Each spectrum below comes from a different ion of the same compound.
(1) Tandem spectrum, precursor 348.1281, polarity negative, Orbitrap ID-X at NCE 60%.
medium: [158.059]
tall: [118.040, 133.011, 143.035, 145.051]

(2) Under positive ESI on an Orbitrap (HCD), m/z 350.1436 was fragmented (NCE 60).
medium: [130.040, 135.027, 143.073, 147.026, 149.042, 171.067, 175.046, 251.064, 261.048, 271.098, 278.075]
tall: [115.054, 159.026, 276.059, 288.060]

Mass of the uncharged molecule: 349.1354 from 348.1281 as [M-H]-; 349.1363 from 350.1436 as [M+H]+.
Q: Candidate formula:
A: C19H19N5S
Q: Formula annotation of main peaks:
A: from the [M-H]- precursor, 158.059 C8H6N4-; 145.051 C7H5N4-; 143.035 C7H3N4-; 133.011 C8H5S-
Q: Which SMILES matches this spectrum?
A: CN(C)C(CNc1ncnc2cnccc12)c1csc2ccccc12
Q: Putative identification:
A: N-[2-(1-benzothiophen-3-yl)-2-(dimethylamino)ethyl]pyrido[3,4-d]pyrimidin-4-amine
